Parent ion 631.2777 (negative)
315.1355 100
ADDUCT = [2M-H]-
FORMULA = C17H20N2O4
FRAGMENTS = 315.1355 C17H19N2O4-
INSTRUMENT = Bruker timsTOF Pro 2
COLLISION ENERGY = 20 eV
CCS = 235.7
